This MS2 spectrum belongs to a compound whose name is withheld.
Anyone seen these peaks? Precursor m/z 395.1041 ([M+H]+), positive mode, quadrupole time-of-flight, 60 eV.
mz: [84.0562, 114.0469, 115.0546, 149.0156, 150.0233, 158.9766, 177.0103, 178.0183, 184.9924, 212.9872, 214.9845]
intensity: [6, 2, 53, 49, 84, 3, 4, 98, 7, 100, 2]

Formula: C18H20Cl2N4O2
Smiles: COC1CC(c2nncn2C)N(CC2=Cc3cc(Cl)cc(Cl)c3OC2)C1
